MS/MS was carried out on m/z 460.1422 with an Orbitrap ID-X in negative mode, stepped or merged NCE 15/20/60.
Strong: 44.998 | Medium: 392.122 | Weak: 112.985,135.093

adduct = [M+HCOO]-
formula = C17H26ClN5O3S
smiles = C1CN(S(C)(=O)=O)CCC1C(=O)N1CCC(N(C)c2ncc(Cl)cn2)CC1
